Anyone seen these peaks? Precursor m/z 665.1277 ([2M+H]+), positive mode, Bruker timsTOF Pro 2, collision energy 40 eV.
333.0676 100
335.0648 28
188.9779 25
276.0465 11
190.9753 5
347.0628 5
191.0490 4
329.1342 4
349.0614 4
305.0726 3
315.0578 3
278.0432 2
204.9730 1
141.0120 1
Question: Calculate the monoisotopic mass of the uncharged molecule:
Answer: 332.0598
Question: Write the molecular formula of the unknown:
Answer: C13H17ClN2O4S
Question: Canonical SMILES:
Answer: N(C1C(=O)NCC1(C)C)S(=O)(=O)c1cc(OC)ccc1Cl
